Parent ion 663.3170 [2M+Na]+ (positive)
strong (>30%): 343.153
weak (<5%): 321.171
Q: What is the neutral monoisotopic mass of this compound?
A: 320.1637
Q: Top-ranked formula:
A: C19H20N4O
Q: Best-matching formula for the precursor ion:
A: C38H40N8NaO2+
Q: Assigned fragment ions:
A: 343.153 C19H20N4NaO+
Q: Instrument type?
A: Bruker timsTOF Pro 2
Q: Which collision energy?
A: 40 eV
Q: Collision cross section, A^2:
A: 264.0
